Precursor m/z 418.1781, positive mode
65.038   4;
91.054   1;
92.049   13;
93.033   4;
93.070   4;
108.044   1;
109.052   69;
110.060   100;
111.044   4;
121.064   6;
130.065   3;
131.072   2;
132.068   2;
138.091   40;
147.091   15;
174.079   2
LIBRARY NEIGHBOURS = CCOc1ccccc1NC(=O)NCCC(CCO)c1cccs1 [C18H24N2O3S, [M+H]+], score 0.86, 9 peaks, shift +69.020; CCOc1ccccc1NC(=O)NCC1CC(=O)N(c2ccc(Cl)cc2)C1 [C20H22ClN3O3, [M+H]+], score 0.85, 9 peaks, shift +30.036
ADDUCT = [M+H]+
NEUTRAL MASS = 417.1722
CANDIDATE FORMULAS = C17H20F5N7 (+1.9 ppm), C21H27N3O4S (-3.4 ppm), C12H29FN7O4PS (-3.6 ppm); 63 CHNOPSFCl formulas within 5 ppm
FORMULA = C21H27N3O4S
FRAGMENTS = 147.091 C9H11N2+, 138.091 C8H12NO+, 110.060 C6H8NO+, 109.052 C6H7NO+, 92.049 C6H6N+
RDBE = 10
SMILES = c1cc(NC(=O)Nc2ccccc2OCC)cc2c1N(S(=O)(=O)CCC)CCC2
INSTRUMENT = Orbitrap ID-X
COLLISION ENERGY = 60% (normalized)
